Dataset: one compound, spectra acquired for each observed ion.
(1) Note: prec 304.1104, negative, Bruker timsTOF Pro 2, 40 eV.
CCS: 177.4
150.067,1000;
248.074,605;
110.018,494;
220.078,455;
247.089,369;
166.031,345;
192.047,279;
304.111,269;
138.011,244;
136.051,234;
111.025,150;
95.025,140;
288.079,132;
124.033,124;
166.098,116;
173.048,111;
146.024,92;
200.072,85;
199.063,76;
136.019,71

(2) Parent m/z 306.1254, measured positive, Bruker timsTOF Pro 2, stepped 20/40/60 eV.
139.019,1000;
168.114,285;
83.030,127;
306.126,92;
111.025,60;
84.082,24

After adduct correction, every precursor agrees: 305.1177 from 304.1104 as [M-H]-; 305.1181 from 306.1254 as [M+H]+.
FORMULA	C15H16FN3O3
FRAGMENTS	from the [M-H]- precursor, 220.078 C12H11FNO2-, 192.047 C10H7FNO2-, 166.031 C8H5FNO2-, 150.067 C7H8N3O-, 136.051 C6H6N3O-
SMILES	Cc1noc(C2CCN(C(=O)c3ccc(O)cc3F)CC2)n1
